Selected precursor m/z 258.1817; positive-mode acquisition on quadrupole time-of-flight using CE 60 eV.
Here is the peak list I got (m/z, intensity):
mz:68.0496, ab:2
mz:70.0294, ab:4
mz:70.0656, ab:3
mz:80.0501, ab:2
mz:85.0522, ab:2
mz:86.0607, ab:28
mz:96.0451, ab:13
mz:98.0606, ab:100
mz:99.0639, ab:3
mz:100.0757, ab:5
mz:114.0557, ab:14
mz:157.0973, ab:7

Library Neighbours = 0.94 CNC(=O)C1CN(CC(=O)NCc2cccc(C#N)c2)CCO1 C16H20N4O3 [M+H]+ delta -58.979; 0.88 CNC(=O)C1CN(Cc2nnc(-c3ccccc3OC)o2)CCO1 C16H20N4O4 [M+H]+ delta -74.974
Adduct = [M+H]+
Candidate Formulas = C12H23N3O3 (+1.9 ppm), C10H20FN7 (-7.8 ppm), C12H23F4N (-8.7 ppm)
Formula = C12H23N3O3
Diagnostic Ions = 100.0757 = methylene-morpholinium
Name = 4-[(tert-butylcarbamoyl)methyl]-N-methylmorpholine-2-carboxamide
Smiles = CNC(=O)C1CN(CC(=O)NC(C)(C)C)CCO1
